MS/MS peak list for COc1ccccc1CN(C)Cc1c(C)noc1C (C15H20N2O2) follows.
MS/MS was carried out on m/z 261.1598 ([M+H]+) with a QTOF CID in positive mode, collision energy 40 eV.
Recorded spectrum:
strong (>30%): 91.055 [C7H7+] 121.065 [C8H9O+]
medium (5-30%): 68.050 [C4H6N+] 93.070 [C7H9+] 110.060 [C6H8NO+]
